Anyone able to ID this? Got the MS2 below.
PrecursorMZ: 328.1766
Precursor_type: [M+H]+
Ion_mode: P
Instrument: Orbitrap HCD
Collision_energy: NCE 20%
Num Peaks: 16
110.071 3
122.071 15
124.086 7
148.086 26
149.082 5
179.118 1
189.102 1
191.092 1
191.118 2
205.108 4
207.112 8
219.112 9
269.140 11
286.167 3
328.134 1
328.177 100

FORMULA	C17H21N5O2
GROUPS	amide, aniline nitrogen
SMILES	Cc1ccc(N2CC(N(C)C(=O)c3noc4c3CCCC4)C2)nn1
